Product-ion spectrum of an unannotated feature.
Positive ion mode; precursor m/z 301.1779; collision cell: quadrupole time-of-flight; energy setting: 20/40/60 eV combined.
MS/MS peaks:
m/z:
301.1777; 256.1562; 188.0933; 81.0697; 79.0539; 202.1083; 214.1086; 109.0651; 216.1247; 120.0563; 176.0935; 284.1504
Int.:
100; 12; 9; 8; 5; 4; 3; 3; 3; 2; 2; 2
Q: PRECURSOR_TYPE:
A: [M+H]+
Q: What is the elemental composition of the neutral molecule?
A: C15H20N6O
Q: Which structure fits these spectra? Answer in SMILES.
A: Cc1nccn1-c1cncc(N2CC(C(N)=O)CCC2C)n1
Q: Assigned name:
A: 6-methyl-1-[6-(2-methyl-1H-imidazol-1-yl)pyrazin-2-yl]piperidine-3-carboxamide
